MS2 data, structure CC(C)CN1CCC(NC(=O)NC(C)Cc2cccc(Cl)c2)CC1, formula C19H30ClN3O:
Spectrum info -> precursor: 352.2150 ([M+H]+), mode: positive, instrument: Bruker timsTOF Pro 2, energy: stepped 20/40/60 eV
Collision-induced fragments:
mz	RA %
84.081	25
86.097	3
98.097	7
110.097	3
125.016	12
125.120	4
127.087	4
140.144	100
157.171	18
183.150	30
352.216	99
